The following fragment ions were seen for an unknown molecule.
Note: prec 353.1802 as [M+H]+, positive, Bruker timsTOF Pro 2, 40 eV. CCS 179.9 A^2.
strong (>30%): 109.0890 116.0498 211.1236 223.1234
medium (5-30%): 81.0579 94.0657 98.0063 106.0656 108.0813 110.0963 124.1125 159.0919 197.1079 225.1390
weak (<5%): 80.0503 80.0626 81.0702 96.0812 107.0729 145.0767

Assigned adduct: [M+H]+. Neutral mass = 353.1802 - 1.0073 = 352.1729 Da.
Mass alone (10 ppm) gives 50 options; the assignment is C20H24N4S, error +2.1 ppm, RDBE 11.
My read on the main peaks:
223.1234 C15H15N2+, loss of C5H10N2S
211.1236 C14H15N2+, loss of C6H10N2S
197.1079 C13H13N2+, loss of C7H12N2S
116.0498 C8H6N+, loss of C12H19N3S
109.0890 C7H11N+, loss of C13H14N3S
Bond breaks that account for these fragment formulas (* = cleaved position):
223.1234 *C1CC12CCN(Cc1cccc(C#N)c1)CC2
211.1236 *CC1(*)CCN(Cc2cccc(C#N)c2)CC1
197.1079 *C1(*)CCN(Cc2cccc(C#N)c2)CC1
116.0498 *Cc1cccc(C#N)c1
Thus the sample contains 3-[(1-{methyl[(1,3-thiazol-2-yl)methyl]amino}-6-azaspiro[2.5]octan-6-yl)methyl]benzonitrile (C20H24N4S), drawn as CN(Cc1nccs1)C1CC12CCN(Cc1cccc(C#N)c1)CC2.
